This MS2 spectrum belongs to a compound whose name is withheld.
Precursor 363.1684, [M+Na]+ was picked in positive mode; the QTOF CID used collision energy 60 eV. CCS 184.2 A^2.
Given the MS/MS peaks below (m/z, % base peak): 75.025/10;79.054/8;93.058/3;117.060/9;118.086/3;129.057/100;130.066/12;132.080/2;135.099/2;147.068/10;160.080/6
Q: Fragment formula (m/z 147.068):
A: C9H9NO+
Q: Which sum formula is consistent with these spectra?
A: C20H24N2O3
Q: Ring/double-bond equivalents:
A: 10
Q: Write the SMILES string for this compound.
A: CN1CCOC(C(=O)NCc2ccccc2COc2ccccc2)C1
